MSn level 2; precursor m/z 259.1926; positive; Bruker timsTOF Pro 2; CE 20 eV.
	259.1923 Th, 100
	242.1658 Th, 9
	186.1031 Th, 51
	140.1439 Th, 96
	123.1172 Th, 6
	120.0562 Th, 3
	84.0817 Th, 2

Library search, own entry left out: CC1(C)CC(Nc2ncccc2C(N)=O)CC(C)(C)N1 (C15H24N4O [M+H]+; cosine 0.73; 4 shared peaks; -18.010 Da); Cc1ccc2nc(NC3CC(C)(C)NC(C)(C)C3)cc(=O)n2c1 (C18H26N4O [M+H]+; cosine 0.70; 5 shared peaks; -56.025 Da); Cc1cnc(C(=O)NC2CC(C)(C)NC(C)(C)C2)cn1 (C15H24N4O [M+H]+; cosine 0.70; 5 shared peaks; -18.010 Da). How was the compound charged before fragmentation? [M+H]+. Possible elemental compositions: C12H23FN4O (-1.0 ppm), C15H22N4 (+3.4 ppm), C12H26N4S (-9.7 ppm); 5 CHNOPSFCl formulas within 10 ppm. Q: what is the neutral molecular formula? C15H22N4. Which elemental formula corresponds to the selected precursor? C15H23N4+. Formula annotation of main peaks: 242.1658 C15H20N3+; 186.1031 C11H12N3+; 140.1439 C9H18N+; 123.1172 C9H15+; 120.0562 C6H6N3+. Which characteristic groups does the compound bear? secondary amine, nitrile, pyridine, piperidine. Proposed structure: CC1(C)CC(Nc2ncccc2C#N)CC(C)(C)N1. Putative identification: 2-[(2,2,6,6-tetramethylpiperidin-4-yl)amino]pyridine-3-carbonitrile.
